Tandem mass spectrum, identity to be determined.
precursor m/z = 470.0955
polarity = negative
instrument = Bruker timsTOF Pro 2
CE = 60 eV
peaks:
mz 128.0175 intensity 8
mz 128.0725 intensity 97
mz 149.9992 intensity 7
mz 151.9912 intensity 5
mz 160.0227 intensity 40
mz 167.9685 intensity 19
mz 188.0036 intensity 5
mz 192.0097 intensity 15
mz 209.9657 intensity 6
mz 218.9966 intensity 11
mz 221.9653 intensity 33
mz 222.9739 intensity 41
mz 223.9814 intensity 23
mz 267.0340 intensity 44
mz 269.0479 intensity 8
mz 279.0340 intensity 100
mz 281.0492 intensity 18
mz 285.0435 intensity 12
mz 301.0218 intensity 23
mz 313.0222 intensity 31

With [M-H]- as the ion type, we get M = 470.0955 + 1.0073 = 471.1028.
Taking C23H22ClN3O4S from the 359 candidates at 10 ppm (+1.7 ppm error, RDBE 14).
Interpretation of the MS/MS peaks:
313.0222 C16H10ClN2OS-, loss of C7H11NO3
301.0218 C15H10ClN2OS-, loss of C8H11NO3
269.0479 C15H10ClN2O-, loss of C8H11NO3S
267.0340 C15H8ClN2O-, loss of C8H13NO3S
222.9739 C9H4ClN2OS-, loss of C14H17NO3
128.0725 C6H10NO2-, loss of C17H11ClN2O2S
128.0175 C5H6NOS-, loss of C18H15ClN2O3
Putative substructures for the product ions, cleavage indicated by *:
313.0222 *CSc1nc2cc(Cl)ccc2c(=O)n1Cc1ccccc1
301.0218 *Sc1nc2cc(Cl)ccc2c(=O)n1Cc1ccccc1
269.0479 *c1nc2cc(Cl)ccc2c(=O)n1Cc1ccccc1
267.0340 *c1nc2cc(Cl)ccc2c(=O)n1Cc1ccccc1
This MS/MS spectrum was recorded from O=C(O)C1CCN(C(=O)CSc2nc3cc(Cl)ccc3c(=O)n2Cc2ccccc2)CC1, which has the formula C23H22ClN3O4S.
